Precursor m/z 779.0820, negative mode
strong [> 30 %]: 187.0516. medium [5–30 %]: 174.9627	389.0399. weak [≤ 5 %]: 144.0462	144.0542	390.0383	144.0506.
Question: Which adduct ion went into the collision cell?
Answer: [2M-H]-
Question: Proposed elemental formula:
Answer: C18H15ClN2O4S
Question: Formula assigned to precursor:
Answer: C36H29Cl2N4O8S2-
Question: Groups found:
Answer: amide; sulfone; benzene ring; pyridine; aryl chloride
Question: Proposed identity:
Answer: N-[2-(4-chlorobenzenesulfonyl)ethyl]-1-oxo-1,2-dihydroisoquinoline-3-carboxamide
Question: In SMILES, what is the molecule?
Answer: O=C(NCCS(=O)(=O)c1ccc(Cl)cc1)c1cc2ccccc2c(=O)[nH]1
Question: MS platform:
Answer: Bruker timsTOF Pro 2
Question: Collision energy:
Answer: 40 eV
Question: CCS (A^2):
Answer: 251.9
